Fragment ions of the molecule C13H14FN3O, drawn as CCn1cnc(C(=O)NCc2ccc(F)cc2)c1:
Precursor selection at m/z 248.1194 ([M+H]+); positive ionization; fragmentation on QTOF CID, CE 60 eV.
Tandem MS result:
[
68.014 = 3;
83.030 = 62;
89.039 = 6;
95.025 = 28;
109.045 = 100;
123.056 = 5
]
Ion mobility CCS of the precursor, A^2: 163.6
